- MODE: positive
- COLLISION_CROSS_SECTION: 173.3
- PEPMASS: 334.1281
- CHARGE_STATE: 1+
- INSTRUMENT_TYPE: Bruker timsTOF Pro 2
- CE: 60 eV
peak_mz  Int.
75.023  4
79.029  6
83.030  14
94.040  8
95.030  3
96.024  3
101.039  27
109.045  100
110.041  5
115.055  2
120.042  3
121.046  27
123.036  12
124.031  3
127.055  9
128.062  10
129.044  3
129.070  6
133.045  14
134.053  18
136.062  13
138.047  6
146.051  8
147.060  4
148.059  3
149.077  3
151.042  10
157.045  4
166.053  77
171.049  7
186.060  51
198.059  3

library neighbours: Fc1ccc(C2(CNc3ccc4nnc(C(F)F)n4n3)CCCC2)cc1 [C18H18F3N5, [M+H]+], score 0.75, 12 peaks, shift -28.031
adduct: [M+H]+
neutral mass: 333.1201
formula: C16H14F3N5
diagnostic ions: 109.045 = fluorobenzyl
smiles: Fc1cccc(C2(CNc3ccc4nnc(C(F)F)n4n3)CC2)c1
